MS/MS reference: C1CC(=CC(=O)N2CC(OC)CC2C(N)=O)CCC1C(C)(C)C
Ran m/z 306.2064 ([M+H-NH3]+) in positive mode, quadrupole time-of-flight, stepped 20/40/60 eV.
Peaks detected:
# Tall (>30%)
179.144 [C12H19O+]
# Medium (5-30%)
81.070 [C6H9+], 95.086 [C7H11+], 100.076 [C5H10NO+], 278.212 [C17H28NO2+]
# Short (<5%)
68.050 [C4H6N+], 79.054 [C6H7+], 93.070 [C7H9+], 109.101 [C8H13+], 135.117 [C10H15+], 151.148 [C11H19+]
CCS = 178.3
